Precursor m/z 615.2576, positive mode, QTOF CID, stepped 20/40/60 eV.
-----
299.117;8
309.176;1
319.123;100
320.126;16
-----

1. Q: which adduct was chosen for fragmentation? [2M+Na]+
2. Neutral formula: C15H18F2N2O2
